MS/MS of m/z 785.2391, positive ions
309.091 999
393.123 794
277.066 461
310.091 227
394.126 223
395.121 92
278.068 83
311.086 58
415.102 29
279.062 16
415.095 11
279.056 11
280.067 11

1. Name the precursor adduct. [2M+H]+
2. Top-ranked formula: C17H20N4O5S
3. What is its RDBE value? 10
4. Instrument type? Bruker timsTOF Pro 2
5. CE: 40 eV
6. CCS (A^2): 262.1
